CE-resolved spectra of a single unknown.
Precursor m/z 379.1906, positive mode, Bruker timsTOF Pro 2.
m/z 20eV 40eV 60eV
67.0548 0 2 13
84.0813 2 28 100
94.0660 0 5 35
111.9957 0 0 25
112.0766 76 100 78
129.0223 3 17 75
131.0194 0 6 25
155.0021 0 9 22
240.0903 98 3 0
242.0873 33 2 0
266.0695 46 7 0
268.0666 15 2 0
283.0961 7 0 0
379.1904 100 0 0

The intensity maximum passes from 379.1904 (C19H28ClN4O2+) at low energy to 84.0813 (C5H10N+) at high energy.
Q: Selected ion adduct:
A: [M+H]+
Q: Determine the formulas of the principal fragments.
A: 266.0695 C12H13ClN3O2+, 240.0903 C11H15ClN3O+, 155.0021 C6H4ClN2O+, 129.0223 C5H6ClN2+, 112.0766 C6H10NO+, 111.9957 C5H3ClN+, 94.0660 C6H8N+, 84.0813 C5H10N+
Q: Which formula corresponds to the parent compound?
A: C19H27ClN4O2
Q: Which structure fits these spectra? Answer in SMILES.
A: CC1CCC(NC(=O)N2CCC(C(=O)Nc3ccc(Cl)cn3)CC2)CC1
